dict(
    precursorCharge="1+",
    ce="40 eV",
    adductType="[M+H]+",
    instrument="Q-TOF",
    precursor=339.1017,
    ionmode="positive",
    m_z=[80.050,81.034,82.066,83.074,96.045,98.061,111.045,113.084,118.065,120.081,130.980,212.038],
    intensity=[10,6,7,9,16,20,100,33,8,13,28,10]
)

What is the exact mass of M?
338.0936
For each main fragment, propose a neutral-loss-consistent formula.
212.038 C9H10NO3S+, 130.980 C4H3O3S+, 120.081 C8H10N+, 113.084 C6H11NO+, 111.045 C6H7O2+, 98.061 C5H8NO+, 96.045 C5H6NO+, 80.050 C5H6N+
Which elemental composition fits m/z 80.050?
C5H6N+
Neutral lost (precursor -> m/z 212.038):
C6H9NO2
Which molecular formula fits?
C15H18N2O5S
SMILES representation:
COC1CC(COc2cccnc2)N(S(=O)(=O)c2ccco2)C1
